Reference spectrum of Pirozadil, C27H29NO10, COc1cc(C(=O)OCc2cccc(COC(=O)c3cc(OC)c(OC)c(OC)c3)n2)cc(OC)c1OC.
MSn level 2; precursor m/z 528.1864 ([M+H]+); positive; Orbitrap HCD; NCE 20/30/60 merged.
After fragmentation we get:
strong, >30%: m/z 195.0654
medium, 5-30%: m/z 139.0754,152.0470,185.0813
weak, <5%: m/z 79.0541,81.0334,81.0698,95.0491,109.0648,122.0362,124.0519,167.0706
